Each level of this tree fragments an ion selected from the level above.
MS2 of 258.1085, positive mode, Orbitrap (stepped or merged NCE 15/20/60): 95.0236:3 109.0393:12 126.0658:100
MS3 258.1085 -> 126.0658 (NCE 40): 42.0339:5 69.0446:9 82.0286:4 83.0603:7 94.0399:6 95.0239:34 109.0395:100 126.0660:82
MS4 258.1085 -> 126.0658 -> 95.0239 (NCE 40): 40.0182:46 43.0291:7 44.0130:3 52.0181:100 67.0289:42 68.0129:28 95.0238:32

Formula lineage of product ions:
C10H16N3O5+ -(C5H8O4)-> C5H8N3O+ -(CH5N)-> C4H3N2O+
How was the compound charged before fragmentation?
[M+H]+
Neutral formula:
C10H15N3O5
NPClassifier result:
Carbohydrates; Nucleosides
What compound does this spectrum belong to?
3-Methylcytidine
What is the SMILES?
Cn1c(=N)ccn(C2OC(CO)C(O)C2O)c1=O
Occurrence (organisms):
Geodia barretti
